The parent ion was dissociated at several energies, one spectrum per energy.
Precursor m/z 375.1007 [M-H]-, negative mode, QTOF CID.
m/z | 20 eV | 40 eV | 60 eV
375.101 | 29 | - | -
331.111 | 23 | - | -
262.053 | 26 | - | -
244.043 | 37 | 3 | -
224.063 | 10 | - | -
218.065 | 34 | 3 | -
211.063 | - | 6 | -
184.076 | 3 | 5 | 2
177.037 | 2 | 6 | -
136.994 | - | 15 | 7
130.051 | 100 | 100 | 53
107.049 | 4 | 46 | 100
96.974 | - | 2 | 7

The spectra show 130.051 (C5H8NO3-) as the strongest signal at low energy, with 107.049 (C7H7O-) taking its place at high energy.
What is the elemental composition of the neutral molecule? C18H20N2O5S
Identify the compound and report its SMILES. Cc1ccc(OCc2nc(CC(=O)N3CCOCC3C(=O)O)cs2)cc1
